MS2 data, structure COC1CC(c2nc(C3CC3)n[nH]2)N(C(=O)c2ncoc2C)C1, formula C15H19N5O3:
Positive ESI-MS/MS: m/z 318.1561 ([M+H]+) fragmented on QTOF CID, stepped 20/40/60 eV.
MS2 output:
# dominant, 30-100%
110.0240, 160.0873, 183.0769, 318.1568
# intermediate, 5-30%
68.0134, 78.0341, 151.0506, 165.0659, 286.1301
# minor, 0-5%
96.0446, 108.0449, 120.0563, 124.0396, 132.0559, 133.0760, 136.0870
Ion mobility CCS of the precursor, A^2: 174.3
